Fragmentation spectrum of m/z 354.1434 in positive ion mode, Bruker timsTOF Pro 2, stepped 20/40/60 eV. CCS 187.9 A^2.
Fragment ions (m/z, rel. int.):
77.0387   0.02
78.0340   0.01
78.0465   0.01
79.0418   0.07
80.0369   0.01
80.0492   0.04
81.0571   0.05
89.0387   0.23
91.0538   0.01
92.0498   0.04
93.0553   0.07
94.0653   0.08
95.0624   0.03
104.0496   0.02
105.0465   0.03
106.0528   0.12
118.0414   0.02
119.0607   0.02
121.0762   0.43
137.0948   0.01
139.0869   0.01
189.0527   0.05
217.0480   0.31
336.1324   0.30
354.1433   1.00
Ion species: [M+H]+
Monoisotopic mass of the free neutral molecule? 353.1351
Give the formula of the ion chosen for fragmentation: C17H19F3N3O2+
Formula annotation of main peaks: 336.1324 C17H17F3N3O+; 217.0480 C10H8F3O2+; 121.0762 C7H9N2+; 106.0528 C6H6N2+; 94.0653 C6H8N+; 93.0553 C6H7N+; 89.0387 C7H5+; 79.0418 C5H5N+
m/z 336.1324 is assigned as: C17H17F3N3O+
Parent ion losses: H2O (water) to 336.1324
Formula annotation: C17H18F3N3O2
What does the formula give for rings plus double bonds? 9
Substructure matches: amide, benzene ring, pyridine, trifluoromethyl
Structure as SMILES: CN(C)c1ccc(NC(=O)c2ccc(COCC(F)(F)F)cc2)nc1
